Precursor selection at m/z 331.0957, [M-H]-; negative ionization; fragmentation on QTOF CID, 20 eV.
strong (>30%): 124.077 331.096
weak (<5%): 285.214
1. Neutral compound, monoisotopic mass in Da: 332.1040
2. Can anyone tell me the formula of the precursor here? C16H16ClN4O2-
3. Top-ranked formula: C16H17ClN4O2
4. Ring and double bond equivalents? 10
5. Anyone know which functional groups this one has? amide; benzene ring; aryl chloride
6. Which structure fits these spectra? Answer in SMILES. Nc1nccnc1C(=O)NC1(Cc2ccc(Cl)cc2)CCOC1
